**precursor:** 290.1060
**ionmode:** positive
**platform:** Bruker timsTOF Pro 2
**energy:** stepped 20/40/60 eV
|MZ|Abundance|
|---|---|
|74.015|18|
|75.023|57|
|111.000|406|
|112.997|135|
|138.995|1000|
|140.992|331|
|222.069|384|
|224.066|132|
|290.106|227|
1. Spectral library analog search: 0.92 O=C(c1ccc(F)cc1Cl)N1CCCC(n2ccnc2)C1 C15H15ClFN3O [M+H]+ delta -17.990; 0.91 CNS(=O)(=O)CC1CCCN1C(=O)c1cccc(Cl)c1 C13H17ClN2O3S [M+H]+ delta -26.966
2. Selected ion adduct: [M+H]+
3. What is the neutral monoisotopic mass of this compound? 289.0982
4. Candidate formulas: C11H17FN3O3P (-1.5 ppm), C15H16ClN3O (+1.8 ppm), C10H21F2NO2S2 (+1.9 ppm), C8H10F3N9 (-8.3 ppm); 37 CHNOPSFCl formulas within 10 ppm
5. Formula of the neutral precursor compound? C15H16ClN3O
6. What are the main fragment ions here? 222.069 C12H13ClNO+, 138.995 C7H4ClO+, 111.000 C6H4Cl+, 75.023 C6H3+
7. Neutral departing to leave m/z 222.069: C3H4N2
8. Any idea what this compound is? 1-(2-chlorobenzoyl)-3-(1H-imidazol-1-yl)piperidine
9. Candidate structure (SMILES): O=C(c1ccccc1Cl)N1CCCC(n2ccnc2)C1
